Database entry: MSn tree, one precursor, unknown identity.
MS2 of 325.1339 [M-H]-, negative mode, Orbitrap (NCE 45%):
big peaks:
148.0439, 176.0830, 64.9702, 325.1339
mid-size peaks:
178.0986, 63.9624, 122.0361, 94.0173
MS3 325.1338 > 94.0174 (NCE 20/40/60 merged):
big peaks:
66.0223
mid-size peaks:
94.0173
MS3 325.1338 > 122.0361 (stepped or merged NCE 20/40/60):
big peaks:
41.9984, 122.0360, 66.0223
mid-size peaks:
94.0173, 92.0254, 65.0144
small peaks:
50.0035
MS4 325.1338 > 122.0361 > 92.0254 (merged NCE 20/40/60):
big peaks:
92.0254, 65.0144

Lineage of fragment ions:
C14H21N4O3S- -(C10H19N2O2S)-> C4H2N2O-
C14H21N4O3S- -(C9H17NO2S)-> C5H4N3O- -(CH2O)-> C4H2N3-
1. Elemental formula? C14H22N4O3S
2. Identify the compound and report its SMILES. O=C(c1cn[nH]c1)N1CCC(S(=O)(=O)N2CCCCC2)CC1
